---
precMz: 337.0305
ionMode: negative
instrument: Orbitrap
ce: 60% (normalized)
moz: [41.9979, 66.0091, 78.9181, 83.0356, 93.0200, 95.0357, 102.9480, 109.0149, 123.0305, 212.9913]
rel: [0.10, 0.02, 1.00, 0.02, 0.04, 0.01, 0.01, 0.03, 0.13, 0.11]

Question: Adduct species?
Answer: [M-H]-
Question: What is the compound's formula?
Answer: C13H15BrN4O2
Question: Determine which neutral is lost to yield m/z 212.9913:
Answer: C4H4N4O
Question: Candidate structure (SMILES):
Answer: CC(C)c1ccc(OCC(=O)Nc2ncn[nH]2)c(Br)c1
